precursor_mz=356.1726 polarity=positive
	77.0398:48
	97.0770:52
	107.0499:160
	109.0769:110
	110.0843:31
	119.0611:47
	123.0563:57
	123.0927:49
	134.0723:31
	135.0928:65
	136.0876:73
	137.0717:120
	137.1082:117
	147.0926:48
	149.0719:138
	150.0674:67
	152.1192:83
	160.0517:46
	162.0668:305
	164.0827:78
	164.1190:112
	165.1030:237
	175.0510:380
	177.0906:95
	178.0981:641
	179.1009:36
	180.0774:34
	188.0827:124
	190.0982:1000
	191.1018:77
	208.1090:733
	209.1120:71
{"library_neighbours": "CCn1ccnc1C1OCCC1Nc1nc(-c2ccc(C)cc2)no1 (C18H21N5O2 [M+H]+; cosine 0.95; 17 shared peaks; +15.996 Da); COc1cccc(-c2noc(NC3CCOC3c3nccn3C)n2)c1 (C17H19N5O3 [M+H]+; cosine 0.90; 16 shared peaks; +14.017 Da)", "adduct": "[M+H]+", "candidate_formulas": "C18H21N5O3 (+2.5 ppm), C18H29NO2S2 (+3.8 ppm), C14H27ClFN3O4 (-5.9 ppm), C13H30ClN5S2 (+6.2 ppm), C15H25N5O3S (-7.0 ppm); 45 CHNOPSFCl formulas within 10 ppm", "formula": "C18H21N5O3", "smiles": "CCn1ccnc1C1OCCC1Nc1nc(-c2cccc(OC)c2)no1", "name": "N-[(2S,3S)-2-(1-ethyl-1H-imidazol-2-yl)oxolan-3-yl]-3-(3-methoxyphenyl)-1,2,4-oxadiazol-5-amine", "instrument": "Bruker timsTOF Pro 2", "collision_energy": "40 eV", "ccs": "185.1"}
